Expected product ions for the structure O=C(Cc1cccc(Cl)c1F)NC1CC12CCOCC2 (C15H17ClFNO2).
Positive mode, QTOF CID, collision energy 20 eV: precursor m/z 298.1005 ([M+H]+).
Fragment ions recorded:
| m/z | rel. int. |
|---|---|
| 128.108 | 100 |
| 111.081 | 73 |
| 188.029 | 67 |
| 298.101 | 55 |
| 143.007 | 26 |
| 268.091 | 25 |
| 93.071 | 23 |
| 98.097 | 11 |
